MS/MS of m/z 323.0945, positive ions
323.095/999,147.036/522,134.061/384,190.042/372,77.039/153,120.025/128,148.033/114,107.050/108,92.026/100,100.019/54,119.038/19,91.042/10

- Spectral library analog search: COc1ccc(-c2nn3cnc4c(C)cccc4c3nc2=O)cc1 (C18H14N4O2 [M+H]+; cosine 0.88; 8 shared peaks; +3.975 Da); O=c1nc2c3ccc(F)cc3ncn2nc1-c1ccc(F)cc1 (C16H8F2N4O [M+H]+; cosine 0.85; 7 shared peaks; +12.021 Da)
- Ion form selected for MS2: [M+H]+
- Neutral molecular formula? C17H11FN4O2
- What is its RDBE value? 14
- Please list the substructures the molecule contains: methoxy; benzene ring; pyrimidine; aryl fluoride
- Report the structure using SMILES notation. COc1ccc(-c2nn3cnc4cc(F)ccc4c3nc2=O)cc1
- Compound: 9-fluoro-3-(4-methoxyphenyl)-2H-[1,2,4]triazino[2,3-c]quinazolin-2-one
- Which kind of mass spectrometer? Bruker timsTOF Pro 2
- Energy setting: stepped 20/40/60 eV
- CCS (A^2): 169.1
